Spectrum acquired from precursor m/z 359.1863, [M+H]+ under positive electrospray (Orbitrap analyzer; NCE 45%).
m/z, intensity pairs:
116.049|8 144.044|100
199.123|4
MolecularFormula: C22H22N4O. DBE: 14. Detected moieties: amide; nitrile; benzene ring; piperidine; imidazole. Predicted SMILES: Cc1cc(C#N)ccc1C(=O)N1CCC(Cc2nc3ccccc3[nH]2)CC1.
